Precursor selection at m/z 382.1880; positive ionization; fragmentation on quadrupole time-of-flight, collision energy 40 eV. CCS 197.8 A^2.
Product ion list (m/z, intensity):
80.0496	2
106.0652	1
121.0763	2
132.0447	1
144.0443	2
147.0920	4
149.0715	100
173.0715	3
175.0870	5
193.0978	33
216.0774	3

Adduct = [M+H]+
Candidate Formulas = C12H25ClFN9O2 (+0.9 ppm), C20H23N5O3 (+1.7 ppm), C15H29F2N5S2 (-6.6 ppm); 60 CHNOPSFCl formulas within 10 ppm
Formula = C20H23N5O3
Fragments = 193.0978 C10H13N2O2+; 175.0870 C10H11N2O+; 173.0715 C10H9N2O+; 149.0715 C8H9N2O+; 147.0920 C9H11N2+
Rdbe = 12
Smiles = CC1Cc2c(nn(C)c2C(=O)NCc2nc3ccccc3c(=O)n2C)C(C)O1
